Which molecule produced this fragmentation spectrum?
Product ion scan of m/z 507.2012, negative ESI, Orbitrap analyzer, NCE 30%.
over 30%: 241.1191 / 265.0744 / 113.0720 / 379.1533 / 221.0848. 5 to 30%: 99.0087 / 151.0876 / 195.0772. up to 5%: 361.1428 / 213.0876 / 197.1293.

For [M-H]- the neutral molecule weighs 507.2012 + 1.0073 = 508.2085.
5 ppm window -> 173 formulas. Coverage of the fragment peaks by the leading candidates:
C23H33N4O7P -0.4 ppm, 100%
C22H29FN6O7 +0.6 ppm, 100%
C24H33ClN4O6 -0.8 ppm, 100%
C19H34Cl2N8O4 +0.9 ppm, 100%
C21H36N2O10S -1.2 ppm, 100%
Fragment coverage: C24H33ClN4O6 equals C23H33N4O7P. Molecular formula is C24H33ClN4O6 (-0.8 ppm, RDBE 10).
My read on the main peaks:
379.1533 C18H24ClN4O3-, loss of C6H8O3
265.0744 C13H14ClN2O2-, loss of C11H18N2O4
241.1191 C11H17N2O4-, loss of C13H15ClN2O2
221.0848 C12H14ClN2-, loss of C12H18N2O6
151.0876 C8H11N2O-, loss of C16H21ClN2O5
113.0720 C5H9N2O-, loss of C19H23ClN2O5
99.0087 C4H3O3-, loss of C20H29ClN4O3
Proposed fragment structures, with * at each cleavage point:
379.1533 *NC(=O)C1CCCN1C(=O)C(NC(=O)c1ccc(N)c(Cl)c1)C(C)(C)C
265.0744 *C(=O)C(NC(=O)c1ccc(N)c(Cl)c1)C(C)(C)C
241.1191 *N1CCCC1C(=O)NC1CC(=O)OC1OCC
113.0720 *NC(=O)C1CCCN1*
What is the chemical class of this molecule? Carboxylic acids and derivatives / Amino acids, peptides, and analogues
Answer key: Belnacasan (C24H33ClN4O6); SMILES CCOC1OC(=O)CC1NC(=O)C1CCCN1C(=O)C(NC(=O)c1ccc(N)c(Cl)c1)C(C)(C)C
